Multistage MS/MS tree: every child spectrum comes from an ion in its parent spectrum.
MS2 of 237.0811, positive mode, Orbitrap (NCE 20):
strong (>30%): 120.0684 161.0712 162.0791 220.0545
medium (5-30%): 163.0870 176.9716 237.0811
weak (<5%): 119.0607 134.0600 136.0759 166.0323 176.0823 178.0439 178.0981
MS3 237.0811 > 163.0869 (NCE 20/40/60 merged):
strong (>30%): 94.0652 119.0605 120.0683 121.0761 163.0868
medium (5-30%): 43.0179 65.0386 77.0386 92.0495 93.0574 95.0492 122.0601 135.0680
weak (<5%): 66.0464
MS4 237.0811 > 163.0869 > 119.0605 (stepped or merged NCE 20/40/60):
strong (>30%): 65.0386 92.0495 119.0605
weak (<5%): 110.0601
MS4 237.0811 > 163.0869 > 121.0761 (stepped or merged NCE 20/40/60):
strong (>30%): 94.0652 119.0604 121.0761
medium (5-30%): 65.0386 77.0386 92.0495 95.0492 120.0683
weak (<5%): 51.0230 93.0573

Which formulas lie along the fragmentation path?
C10H13N4OS+ -(CH2N2S)-> C9H11N2O+ -(C2H4O)-> C7H7N2+
C10H13N4OS+ -(CH2N2S)-> C9H11N2O+ -(C2H2O)-> C7H9N2+
Adduct	[M+H]+
Formula	C10H12N4OS
Smiles	CC(=O)Nc1ccc(C=NNC(N)=S)cc1
Name	Thiacetazone
